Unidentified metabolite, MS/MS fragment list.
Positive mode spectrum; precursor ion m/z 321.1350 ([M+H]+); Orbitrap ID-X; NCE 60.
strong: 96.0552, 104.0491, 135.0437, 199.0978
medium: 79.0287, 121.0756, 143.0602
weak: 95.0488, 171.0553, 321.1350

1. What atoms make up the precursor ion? C18H17N4O2+
2. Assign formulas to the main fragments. 199.0978 C11H11N4+, 135.0437 C8H7O2+
3. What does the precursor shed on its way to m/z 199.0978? C7H6O2
4. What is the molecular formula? C18H16N4O2
5. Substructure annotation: aniline nitrogen, benzene ring, pyrimidine
6. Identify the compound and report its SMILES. Nc1nc(-c2ccccc2)nc(N)c1Cc1ccc2c(c1)OCO2
